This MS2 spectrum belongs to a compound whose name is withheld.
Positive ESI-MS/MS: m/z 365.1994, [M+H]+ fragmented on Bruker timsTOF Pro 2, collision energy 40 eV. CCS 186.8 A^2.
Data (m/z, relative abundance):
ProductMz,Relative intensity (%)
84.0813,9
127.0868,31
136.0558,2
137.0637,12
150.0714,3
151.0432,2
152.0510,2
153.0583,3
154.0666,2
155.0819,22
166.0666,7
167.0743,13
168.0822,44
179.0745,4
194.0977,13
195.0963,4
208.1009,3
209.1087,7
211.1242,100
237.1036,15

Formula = C18H25FN4O3
Smiles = COc1cc(N2CCN(C(=O)NC3C(=O)NCCC3C)CC2)ccc1F
